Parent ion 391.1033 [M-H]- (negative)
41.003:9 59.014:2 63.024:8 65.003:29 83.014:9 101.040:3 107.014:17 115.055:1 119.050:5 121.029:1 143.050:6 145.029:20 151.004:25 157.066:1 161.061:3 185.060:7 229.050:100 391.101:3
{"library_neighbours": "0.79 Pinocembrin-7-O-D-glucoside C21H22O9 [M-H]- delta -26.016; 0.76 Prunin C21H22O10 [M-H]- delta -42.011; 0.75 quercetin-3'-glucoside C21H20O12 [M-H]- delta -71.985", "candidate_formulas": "C19H20O9 (-0.4 ppm), C9H20F3N8O2PS (-3.5 ppm), C18H23F3O2S2 (+3.6 ppm), C19H22FN2O2PS (-4.6 ppm); 85 CHNOPSFCl formulas within 5 ppm", "formula": "C19H20O9", "precursor_ion": "C19H19O9-", "fragments": "229.050 C13H9O4-; 151.004 C7H3O4-; 107.014 C6H3O2-; 83.014 C4H3O2-; 65.003 C4HO-", "np_class": "Polyketides / Phloroglucinols", "groups": "ketone; phenol; alcohol; glycoside; benzene ring", "smiles": "C1(O)C(CO)OC(Oc2cc(O)cc(O)c2C(=O)c2ccccc2)C(O)C1O", "name": "garcimangosone D", "instrument": "Orbitrap ID-X, MSn scans merged into one pseudo-MS2", "collision_energy": "merged NCE 20/30/40/60"}
